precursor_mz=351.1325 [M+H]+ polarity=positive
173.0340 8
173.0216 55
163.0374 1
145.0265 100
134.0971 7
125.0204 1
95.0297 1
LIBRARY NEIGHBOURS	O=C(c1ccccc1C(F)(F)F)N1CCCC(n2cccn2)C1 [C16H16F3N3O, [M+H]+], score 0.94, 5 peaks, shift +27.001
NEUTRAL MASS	350.1242
FORMULA	C18H17F3N2O2
FRAGMENTS	173.0216 C8H4F3O+; 145.0265 C7H4F3+
GROUPS	amide; benzene ring; trifluoromethyl
SMILES	C(F)(F)(F)c1ccc(C(=O)NC(C(=O)N(C)C)c2ccccc2)cc1
INSTRUMENT	Bruker timsTOF Pro 2
COLLISION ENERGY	60 eV
CCS	179.1
